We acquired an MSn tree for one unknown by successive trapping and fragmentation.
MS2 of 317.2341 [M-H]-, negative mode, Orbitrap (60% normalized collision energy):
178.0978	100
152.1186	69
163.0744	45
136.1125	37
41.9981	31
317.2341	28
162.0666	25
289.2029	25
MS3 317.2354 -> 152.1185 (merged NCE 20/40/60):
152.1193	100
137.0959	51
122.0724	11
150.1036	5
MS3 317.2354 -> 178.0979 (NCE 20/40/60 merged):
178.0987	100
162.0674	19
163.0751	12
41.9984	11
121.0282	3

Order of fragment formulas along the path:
C18H29N4O- -(C10H15NO)-> C8H14N3-
C18H29N4O- -(C9H17N)-> C9H12N3O-
Q: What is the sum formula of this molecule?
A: C18H30N4O
Q: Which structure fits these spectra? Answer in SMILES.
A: O=C(Nc1cc(C(C)(C)C)nn1C)N1CCC(C)C2(CCC2)C1
